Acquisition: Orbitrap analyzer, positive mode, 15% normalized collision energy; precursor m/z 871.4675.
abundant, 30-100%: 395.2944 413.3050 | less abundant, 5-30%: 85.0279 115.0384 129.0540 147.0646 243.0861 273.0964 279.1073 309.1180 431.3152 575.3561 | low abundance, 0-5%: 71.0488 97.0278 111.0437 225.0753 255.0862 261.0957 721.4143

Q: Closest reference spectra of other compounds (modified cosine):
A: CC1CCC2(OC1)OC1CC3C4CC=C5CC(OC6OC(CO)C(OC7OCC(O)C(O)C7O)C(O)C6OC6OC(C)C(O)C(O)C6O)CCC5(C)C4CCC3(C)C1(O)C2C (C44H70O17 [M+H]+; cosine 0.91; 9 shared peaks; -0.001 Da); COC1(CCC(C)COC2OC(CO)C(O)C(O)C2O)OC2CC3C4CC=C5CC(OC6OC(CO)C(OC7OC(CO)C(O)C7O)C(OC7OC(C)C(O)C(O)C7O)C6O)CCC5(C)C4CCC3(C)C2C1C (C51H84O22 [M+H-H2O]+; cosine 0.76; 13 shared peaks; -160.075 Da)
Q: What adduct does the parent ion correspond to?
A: [M+H]+
Q: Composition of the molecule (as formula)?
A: C44H70O17
Q: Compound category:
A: Steroids and steroid derivatives
Q: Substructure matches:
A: alcohol, glycoside, steroid-type tetracycle
Q: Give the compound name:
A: PolyphyllinH
Q: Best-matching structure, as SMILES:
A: C12CC=C3CC(OC4OC(CO)C(OC5OC(CO)C(O)C5O)C(O)C4OC4OC(C)C(O)C(O)C4O)CCC3(C)C1CCC1(C)C2CC2OC3(CCC(C)CO3)C(C)C21O
Q: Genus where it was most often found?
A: Paris
